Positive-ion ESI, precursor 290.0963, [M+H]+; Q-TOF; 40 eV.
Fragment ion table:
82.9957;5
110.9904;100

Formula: C14H15N3O2S
Groups: amide; pyrrolidine; thiophene
Smiles: O=C(c1ccsc1)N1CCCC1c1noc(C2CC2)n1
Name: 5-cyclopropyl-3-[1-(thiophene-3-carbonyl)pyrrolidin-2-yl]-1,2,4-oxadiazole
